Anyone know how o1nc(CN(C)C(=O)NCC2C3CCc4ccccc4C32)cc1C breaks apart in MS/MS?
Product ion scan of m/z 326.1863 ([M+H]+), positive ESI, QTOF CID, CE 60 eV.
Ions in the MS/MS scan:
MAJOR:
147.0909, 148.0992
MODERATE:
102.0485, 106.0299, 107.0497, 119.0593, 120.0699, 133.0383, 133.0781, 134.0478, 149.0963, 150.1038, 162.0665, 162.0703, 202.0955, 204.1098
MINOR:
68.0482, 80.0493, 105.0464
CCS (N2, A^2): 185.5
